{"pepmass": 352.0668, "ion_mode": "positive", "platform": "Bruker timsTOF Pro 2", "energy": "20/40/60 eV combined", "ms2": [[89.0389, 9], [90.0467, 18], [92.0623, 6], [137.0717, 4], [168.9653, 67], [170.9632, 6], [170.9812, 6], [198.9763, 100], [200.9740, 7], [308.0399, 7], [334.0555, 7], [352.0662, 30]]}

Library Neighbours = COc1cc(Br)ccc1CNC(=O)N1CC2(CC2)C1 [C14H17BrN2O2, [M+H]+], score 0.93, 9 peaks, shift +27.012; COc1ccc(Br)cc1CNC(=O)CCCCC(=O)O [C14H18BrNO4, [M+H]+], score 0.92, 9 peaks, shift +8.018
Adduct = [M+H]+
Neutral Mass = 351.0582
Formula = C15H18BrN3O2
Fragments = 308.0399 C13H15BrN3O+, 198.9763 C8H8BrO+, 168.9653 C7H6Br+, 90.0467 C7H6+, 89.0389 C7H5+
Smiles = C1COC(c2ccn[nH]2)C1NCc1cc(Br)ccc1OC
